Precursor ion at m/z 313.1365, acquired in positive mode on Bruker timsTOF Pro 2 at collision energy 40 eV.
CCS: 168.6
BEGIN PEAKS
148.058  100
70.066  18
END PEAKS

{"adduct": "[M+H]+", "formula": "C15H18F2N2O3", "precursor_ion": "C15H19F2N2O3+", "smiles": "COc1ccc(C)cc1NC(=O)C1CCCN1C(=O)C(F)F"}
